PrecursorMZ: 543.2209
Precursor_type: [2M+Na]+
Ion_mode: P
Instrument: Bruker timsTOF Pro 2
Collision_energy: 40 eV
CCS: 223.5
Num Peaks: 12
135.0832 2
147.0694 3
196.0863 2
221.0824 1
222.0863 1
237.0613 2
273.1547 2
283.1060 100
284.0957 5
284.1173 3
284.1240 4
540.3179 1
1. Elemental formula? C14H16N2O3
2. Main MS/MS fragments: 283.1060 C14H16N2NaO3+
3. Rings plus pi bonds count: 8
4. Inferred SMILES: CCOC(=O)c1nn(-c2ccc(C)cc2C)cc1O
